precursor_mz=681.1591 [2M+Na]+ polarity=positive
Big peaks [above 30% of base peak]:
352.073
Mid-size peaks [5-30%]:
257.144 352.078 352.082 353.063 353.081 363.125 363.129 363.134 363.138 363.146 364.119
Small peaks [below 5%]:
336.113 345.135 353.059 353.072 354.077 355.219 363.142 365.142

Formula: C16H15N3O3S
Instrument: Bruker timsTOF Pro 2
Collision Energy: 40 eV
Ccs: 245.2
